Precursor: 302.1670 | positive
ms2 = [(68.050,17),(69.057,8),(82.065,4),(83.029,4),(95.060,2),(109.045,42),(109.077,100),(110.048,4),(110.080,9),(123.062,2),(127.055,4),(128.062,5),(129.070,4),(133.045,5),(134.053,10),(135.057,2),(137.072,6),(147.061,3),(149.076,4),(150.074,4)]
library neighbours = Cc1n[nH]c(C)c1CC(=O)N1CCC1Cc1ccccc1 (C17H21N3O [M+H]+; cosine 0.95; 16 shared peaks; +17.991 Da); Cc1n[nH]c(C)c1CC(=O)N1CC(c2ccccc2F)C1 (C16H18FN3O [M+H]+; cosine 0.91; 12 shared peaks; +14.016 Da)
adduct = [M+H]+
formula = C17H20FN3O
groups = amide, benzene ring, pyrazole, aryl fluoride
smiles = Cc1n[nH]c(C)c1CC(=O)N1CCc2cc(F)ccc2C1C
name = 2-(3,5-dimethyl-1H-pyrazol-4-yl)-1-(6-fluoro-1-methyl-1,2,3,4-tetrahydroisoquinolin-2-yl)ethan-1-one
instrument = Bruker timsTOF Pro 2
collision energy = 60 eV
ccs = 179.9
